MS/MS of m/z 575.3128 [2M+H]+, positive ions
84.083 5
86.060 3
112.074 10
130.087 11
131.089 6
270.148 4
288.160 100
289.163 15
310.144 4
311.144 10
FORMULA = C17H21NO3
FRAGMENTS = 288.160 C17H22NO3+, 131.089 C10H11+, 130.087 C6H12NO2+, 84.083 C5H10N+
GROUPS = carboxylic acid, amide, benzene ring, piperidine
SMILES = O=C(O)C1CCCN(C(=O)C2CCCc3ccccc32)C1
INSTRUMENT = Bruker timsTOF Pro 2
COLLISION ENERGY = 40 eV
CCS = 219.7
